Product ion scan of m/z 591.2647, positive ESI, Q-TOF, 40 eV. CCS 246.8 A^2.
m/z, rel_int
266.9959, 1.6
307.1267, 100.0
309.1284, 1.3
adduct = [2M+Na]+
formula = C13H20N2O5
fragments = 307.1267 C13H20N2NaO5+
